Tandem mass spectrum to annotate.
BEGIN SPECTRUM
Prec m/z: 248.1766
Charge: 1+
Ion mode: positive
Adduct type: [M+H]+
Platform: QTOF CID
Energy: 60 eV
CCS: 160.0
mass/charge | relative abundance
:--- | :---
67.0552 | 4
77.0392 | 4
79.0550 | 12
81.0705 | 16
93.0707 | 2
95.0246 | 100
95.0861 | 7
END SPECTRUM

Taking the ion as [M+H]+, the neutral mass is 248.1766 - 1.0073 = 247.1693 Da.
Within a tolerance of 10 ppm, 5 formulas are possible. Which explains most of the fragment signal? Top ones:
C11H22FN3O2 -1.1 ppm, 100%
C12H26NO2P -3.2 ppm, 88%
C14H21N3O +3.5 ppm, 100%
C13H26ClNO -3.9 ppm, 69%
C7H18FN9 +9.7 ppm, 28%
Tied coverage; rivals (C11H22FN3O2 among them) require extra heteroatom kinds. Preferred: C14H21N3O, +3.5 ppm, RDBE 6.
With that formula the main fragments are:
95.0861 C7H11+, loss of C7H11N3O
95.0246 C4H3N2O+, loss of C10H19N
81.0705 C6H9+, loss of C8H13N3O
79.0550 C6H7+, loss of C8H15N3O
77.0392 C6H5+, loss of C8H17N3O
67.0552 C5H7+, loss of C9H15N3O
Possible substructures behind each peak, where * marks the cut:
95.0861 *CCC1(*)CCCC1
95.0246 *C(=O)c1cc[nH]n1
81.0705 *CC1(*)CCCC1
79.0550 *CC1(*)CCCC1
This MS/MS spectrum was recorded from O=C(NC1CCCCC12CCCC2)c1cc[nH]n1, which has the formula C14H21N3O.
